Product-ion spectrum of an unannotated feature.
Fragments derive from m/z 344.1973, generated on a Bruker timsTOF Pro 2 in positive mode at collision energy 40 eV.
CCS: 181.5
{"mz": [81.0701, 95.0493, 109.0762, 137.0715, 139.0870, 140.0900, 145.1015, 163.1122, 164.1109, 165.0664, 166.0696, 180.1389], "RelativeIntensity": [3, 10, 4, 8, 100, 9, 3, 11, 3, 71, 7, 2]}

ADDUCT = [M+H]+
NEUTRAL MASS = 343.1896
PRECURSOR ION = C19H26N3O3+
FRAGMENTS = 165.0664 C8H9N2O2+; 163.1122 C11H15O+; 139.0870 C7H11N2O+; 137.0715 C7H9N2O+; 109.0762 C6H9N2+; 95.0493 C6H7O+
FORMULA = C19H25N3O3
RDBE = 9
GROUPS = urea; pyridine; piperidine; furan
SMILES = Cc1ccc(C2CC(C)CCN2C(=O)Nc2c(C)ccn(C)c2=O)o1
